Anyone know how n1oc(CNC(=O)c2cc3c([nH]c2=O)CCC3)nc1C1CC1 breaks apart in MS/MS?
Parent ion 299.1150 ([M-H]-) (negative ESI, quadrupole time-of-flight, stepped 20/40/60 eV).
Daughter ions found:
MAJOR (over 30%): 134.0612	159.0562	189.0669	214.0629	232.0733	299.1152. MODERATE (5 to 30%): 133.0769	178.0509.
Ion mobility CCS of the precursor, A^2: 179.8
